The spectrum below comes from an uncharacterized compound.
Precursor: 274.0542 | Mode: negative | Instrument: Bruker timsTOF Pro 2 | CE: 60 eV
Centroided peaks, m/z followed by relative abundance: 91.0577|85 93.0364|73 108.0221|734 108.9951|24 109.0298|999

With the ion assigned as [M-H]-, the free molecule has mass 274.0542 + 1.0073 = 275.0615.
Of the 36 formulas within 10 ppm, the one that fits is C14H13NO3S (-0.5 ppm, RDBE 9).
Product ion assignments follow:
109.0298 C6H5O2-, loss of C8H7NOS
108.0221 C6H4O2-, loss of C8H8NOS
The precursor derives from N-[(thiophen-2-yl)methyl]-2,3-dihydro-1,4-benzodioxine-2-carboxamide (C14H13NO3S), SMILES O=C(NCc1cccs1)C1COc2ccccc2O1.
